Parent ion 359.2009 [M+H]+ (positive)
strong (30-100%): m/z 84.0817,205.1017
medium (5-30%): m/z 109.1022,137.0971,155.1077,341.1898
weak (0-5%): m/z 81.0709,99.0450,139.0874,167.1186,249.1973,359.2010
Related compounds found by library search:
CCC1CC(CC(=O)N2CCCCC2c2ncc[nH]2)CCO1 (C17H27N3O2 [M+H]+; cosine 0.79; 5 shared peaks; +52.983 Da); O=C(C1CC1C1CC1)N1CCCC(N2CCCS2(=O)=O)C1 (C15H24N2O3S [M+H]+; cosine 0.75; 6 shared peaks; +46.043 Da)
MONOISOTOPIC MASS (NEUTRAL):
358.1926
Formula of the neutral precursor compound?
C17H30N2O4S
List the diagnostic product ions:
84.0817 = tetrahydropyridinium (piperidine type)
Putative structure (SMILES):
N1(C(=O)C2CCOC(CCC)C2)CCCC(N2CCCS2(=O)=O)C1
Assigned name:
2-[1-(2-propyloxane-4-carbonyl)piperidin-3-yl]-1lambda6,2-thiazolidine-1,1-dione
MS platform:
Bruker timsTOF Pro 2
CE:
40 eV
CCS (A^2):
181.7
